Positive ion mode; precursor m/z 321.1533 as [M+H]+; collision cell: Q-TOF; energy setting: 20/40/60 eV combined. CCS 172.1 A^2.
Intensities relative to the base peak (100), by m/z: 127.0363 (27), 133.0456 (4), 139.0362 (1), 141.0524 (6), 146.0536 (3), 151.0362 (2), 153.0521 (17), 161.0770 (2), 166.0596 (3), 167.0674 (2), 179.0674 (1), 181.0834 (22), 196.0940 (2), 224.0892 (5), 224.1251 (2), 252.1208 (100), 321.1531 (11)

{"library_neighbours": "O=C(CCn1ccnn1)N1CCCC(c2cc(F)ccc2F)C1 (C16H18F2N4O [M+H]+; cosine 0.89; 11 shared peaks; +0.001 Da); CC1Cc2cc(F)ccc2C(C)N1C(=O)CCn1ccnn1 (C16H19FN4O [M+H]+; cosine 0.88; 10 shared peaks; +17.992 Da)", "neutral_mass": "320.1449", "formula": "C16H18F2N4O", "smiles": "n1(CCC(=O)N2CCC(c3cccc(F)c3F)CC2)ccnn1", "name": "1-[4-(2,3-difluorophenyl)piperidin-1-yl]-3-(1H-1,2,3-triazol-1-yl)propan-1-one"}
